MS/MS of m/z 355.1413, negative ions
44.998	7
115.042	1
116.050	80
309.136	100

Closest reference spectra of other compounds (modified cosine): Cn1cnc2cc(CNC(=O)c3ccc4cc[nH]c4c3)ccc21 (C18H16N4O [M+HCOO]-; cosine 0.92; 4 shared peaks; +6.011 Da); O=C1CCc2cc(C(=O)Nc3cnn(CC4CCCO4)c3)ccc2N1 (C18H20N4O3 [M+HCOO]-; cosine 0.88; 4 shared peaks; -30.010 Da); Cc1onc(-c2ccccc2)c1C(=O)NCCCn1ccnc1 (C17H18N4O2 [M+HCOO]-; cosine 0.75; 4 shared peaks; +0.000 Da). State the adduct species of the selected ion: [M+HCOO]-. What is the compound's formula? C17H18N4O2. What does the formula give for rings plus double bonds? 11. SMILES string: O=C(Nc1cnn(CC2CCCO2)c1)c1ccc2[nH]ccc2c1. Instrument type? Orbitrap ID-X. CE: NCE 15/20/60 merged.
